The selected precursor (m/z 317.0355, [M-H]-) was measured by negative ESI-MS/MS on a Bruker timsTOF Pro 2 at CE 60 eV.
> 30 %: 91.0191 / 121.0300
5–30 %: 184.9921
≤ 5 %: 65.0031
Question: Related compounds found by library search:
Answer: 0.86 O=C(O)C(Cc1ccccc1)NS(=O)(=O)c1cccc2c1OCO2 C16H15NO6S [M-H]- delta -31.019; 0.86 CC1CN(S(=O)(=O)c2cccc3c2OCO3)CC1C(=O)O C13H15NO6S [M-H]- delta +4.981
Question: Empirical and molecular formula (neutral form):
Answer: C13H10N4O4S
Question: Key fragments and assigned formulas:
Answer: 121.0300 C7H5O2-; 91.0191 C6H3O-
Question: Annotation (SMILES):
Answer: O=S(=O)(Nc1ccc2[nH]nnc2c1)c1ccc2c(c1)OCO2
Question: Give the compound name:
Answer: N-(1H-1,2,3-benzotriazol-5-yl)-1,3-dioxaindane-5-sulfonamide
